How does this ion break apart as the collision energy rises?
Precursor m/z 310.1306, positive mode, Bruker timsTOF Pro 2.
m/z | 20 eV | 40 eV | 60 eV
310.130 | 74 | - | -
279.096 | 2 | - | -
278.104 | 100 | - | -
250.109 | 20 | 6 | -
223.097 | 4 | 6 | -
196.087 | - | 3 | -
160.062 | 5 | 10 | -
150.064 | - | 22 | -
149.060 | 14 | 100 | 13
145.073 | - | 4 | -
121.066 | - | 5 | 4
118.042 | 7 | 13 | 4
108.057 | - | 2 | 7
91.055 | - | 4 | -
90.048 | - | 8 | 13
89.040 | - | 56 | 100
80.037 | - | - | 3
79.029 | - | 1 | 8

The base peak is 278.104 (C15H12N5O+) when the collision energy is low and 89.040 (C7H5+) when it is high.
Q: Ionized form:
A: [M+H]+
Q: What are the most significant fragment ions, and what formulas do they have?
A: 278.104 C15H12N5O+, 250.109 C14H12N5+, 149.060 C9H9O2+, 90.048 C7H6+, 89.040 C7H5+
Q: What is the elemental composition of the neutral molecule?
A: C16H15N5O2
Q: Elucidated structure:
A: COCc1ccc(C(=O)Nc2cnn(-c3ncccn3)c2)cc1
